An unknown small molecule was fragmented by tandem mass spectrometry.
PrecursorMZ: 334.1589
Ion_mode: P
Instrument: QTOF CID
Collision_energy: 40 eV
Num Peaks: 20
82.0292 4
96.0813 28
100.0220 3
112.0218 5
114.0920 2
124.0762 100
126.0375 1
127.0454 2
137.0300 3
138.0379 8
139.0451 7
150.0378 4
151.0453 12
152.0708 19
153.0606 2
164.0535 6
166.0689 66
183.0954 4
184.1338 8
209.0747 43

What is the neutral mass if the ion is [M+H]+? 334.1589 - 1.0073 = 333.1516 Da.
There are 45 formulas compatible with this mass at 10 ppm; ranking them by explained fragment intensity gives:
C17H23N3O2S +1.6 ppm, 100%
C14H24FN3O3S -1.9 ppm, 100%
C10H20FN9OS +6.2 ppm, 94%
Parsimony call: C17H23N3O2S (+1.6 ppm, RDBE 8) beats C14H24FN3O3S, which covers the fragments equally but needs more heteroatom kinds.
Candidate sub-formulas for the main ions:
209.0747 C10H13N2OS+, loss of C7H11NO
166.0689 C9H12NS+, loss of C8H12N2O2
164.0535 C9H10NS+, loss of C8H14N2O2
152.0708 C8H10NO2+, loss of C9H14N2S
151.0453 C8H9NS+, loss of C9H15N2O2
139.0451 C7H9NS+, loss of C10H15N2O2
138.0379 C7H8NS+, loss of C10H16N2O2
124.0762 C7H10NO+, loss of C10H14N2OS
96.0813 C6H10N+, loss of C11H14N2O2S
Cleaved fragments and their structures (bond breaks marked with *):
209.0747 *C(=O)N1CCC(c2ncc(C)s2)CC1
166.0689 *CCC(CC*)c1ncc(C)s1
164.0535 *CCC(CC*)c1ncc(C)s1
152.0708 *C(=O)c1oc(C(C)C)nc1C
It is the C17H23N3O2S compound drawn as Cc1cnc(C2CCN(C(=O)c3oc(C(C)C)nc3C)CC2)s1.
